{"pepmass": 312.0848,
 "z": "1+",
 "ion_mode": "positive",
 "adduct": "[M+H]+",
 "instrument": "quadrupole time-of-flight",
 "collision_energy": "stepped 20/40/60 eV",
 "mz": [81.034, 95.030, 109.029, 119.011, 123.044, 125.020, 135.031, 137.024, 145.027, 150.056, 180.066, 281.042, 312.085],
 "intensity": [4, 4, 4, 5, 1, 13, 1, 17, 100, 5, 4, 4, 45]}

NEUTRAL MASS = 311.0769
FORMULA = C15H12F3NO3
RDBE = 9
GROUPS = amide; phenol; benzene ring; aryl fluoride
SMILES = c1(C(=O)N(C)Cc2cc(F)c(F)c(F)c2)cc(O)cc(O)c1
